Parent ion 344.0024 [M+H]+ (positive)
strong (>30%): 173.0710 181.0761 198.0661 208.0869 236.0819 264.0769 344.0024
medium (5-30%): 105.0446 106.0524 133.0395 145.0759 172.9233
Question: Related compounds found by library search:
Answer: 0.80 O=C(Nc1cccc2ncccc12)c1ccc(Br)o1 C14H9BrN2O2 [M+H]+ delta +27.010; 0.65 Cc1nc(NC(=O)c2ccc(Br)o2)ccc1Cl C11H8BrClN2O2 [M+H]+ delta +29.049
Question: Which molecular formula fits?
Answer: C15H10BrN3O2
Question: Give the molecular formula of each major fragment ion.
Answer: 264.0769 C15H10N3O2+, 236.0819 C14H10N3O+, 198.0661 C11H8N3O+, 172.9233 C5H2BrO2+
Question: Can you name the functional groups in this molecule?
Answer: amide; benzene ring; furan; pyrimidine; aryl bromide
Question: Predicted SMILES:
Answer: O=C(Nc1cnc(-c2ccccc2)nc1)c1ccc(Br)o1
Question: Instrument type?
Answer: Orbitrap ID-X
Question: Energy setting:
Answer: NCE 45%
